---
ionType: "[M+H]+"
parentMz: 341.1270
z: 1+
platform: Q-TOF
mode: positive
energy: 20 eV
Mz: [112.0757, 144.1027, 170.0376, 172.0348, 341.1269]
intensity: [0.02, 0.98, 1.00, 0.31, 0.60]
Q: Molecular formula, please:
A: C16H21ClN2O4
Q: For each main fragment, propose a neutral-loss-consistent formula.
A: 170.0376 C8H9ClNO+; 144.1027 C7H14NO2+
Q: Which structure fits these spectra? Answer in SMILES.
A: COC(=O)C1CCN(C(=O)CNc2cc(Cl)ccc2OC)CC1
